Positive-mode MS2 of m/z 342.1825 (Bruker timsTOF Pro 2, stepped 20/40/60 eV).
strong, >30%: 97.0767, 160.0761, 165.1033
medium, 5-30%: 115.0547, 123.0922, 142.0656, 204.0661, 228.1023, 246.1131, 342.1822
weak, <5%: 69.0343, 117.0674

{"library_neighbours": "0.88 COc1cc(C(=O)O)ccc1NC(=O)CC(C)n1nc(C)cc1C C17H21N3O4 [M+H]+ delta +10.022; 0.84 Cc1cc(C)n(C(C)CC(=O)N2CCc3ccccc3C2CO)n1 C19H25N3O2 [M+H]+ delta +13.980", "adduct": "[M+H]+", "candidate_formulas": "C17H28NO4P (-1.1 ppm), C19H23N3O3 (+3.8 ppm), C16H27ClF3NO (+5.6 ppm), C14H21F2N7O (-6.9 ppm), C14H32ClN3S2 (+7.6 ppm); 40 CHNOPSFCl formulas within 10 ppm", "formula": "C19H23N3O3", "fragments": "246.1131 C14H16NO3+, 165.1033 C9H13N2O+, 160.0761 C10H10NO+, 123.0922 C7H11N2+, 97.0767 C5H9N2+", "rdbe": "10", "smiles": "Cc1cc(C)n(C(C)CC(=O)N2CCc3cccc(C(=O)O)c3C2)n1"}
